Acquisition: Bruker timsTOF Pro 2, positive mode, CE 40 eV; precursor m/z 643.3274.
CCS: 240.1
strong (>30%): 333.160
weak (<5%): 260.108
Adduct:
[2M+Na]+
What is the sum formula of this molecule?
C16H23FN2O3
